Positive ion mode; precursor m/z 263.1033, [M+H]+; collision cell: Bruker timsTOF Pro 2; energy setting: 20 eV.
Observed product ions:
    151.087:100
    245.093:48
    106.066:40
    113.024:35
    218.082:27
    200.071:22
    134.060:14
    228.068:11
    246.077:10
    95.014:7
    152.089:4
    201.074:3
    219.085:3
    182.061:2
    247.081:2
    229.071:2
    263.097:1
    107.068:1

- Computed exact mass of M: 262.0954
- Precursor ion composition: C13H15N2O4+
- What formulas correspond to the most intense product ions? 245.093 C13H13N2O3+; 151.087 C8H11N2O+; 106.066 C7H8N+
- The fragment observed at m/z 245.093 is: C13H13N2O3+
- Loss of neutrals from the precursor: H2O (water) to 245.093
- Formula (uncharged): C13H14N2O4
- Compute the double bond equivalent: 8
- Moieties: carboxylic acid; amide; benzene ring
- Deduced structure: NC(=O)Cc1ccc(NC(=O)C2(C(=O)O)CC2)cc1
